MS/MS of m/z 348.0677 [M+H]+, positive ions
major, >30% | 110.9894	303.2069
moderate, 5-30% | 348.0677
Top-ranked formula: C15H14ClN5OS
What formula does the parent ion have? C15H15ClN5OS+
IHD? 11
Instrument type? Orbitrap ID-X
Collision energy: NCE 30
